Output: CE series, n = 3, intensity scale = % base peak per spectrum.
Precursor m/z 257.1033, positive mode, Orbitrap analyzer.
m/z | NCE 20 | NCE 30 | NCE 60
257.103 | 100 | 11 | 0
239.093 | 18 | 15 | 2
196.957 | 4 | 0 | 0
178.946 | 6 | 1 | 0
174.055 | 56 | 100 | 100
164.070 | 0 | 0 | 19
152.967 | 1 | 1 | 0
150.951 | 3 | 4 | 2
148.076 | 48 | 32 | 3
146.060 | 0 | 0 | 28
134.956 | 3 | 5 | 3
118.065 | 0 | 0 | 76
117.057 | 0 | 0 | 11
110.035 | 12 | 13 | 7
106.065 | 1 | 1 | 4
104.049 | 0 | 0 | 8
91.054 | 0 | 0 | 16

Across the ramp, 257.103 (C13H13N4O2+) is the base peak at the low end and 174.055 (C10H8NO2+) at the high end.
Adduct: [M+H]+
Fragments: 239.093 C13H11N4O+; 174.055 C10H8NO2+; 148.076 C9H10NO+; 146.060 C9H8NO+; 118.065 C8H8N+; 117.057 C8H7N+; 110.035 C4H4N3O+; 91.054 C7H7+
Formula: C13H12N4O2
Smiles: c1c(C(=O)Nc2ccn[nH]2)ccc2c1CCC(=O)N2
